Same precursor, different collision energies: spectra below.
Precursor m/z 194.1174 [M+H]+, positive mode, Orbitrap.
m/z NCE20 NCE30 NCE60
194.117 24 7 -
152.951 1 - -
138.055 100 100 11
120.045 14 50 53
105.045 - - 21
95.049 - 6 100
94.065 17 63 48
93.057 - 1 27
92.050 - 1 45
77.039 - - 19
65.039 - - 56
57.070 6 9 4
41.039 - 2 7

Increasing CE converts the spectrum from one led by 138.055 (C7H8NO2+) to one led by 95.049 (C6H7O+).
FRAGMENTS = 138.055 C7H8NO2+; 120.045 C7H6NO+; 95.049 C6H7O+; 94.065 C6H8N+; 93.057 C6H7N+; 92.050 C6H6N+; 77.039 C6H5+; 65.039 C5H5+
FORMULA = C11H15NO2
CLASS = Benzoic acids and derivatives
NAME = Butyl 4-aminobenzoate
SMILES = CCCCOC(=O)c1ccc(N)cc1
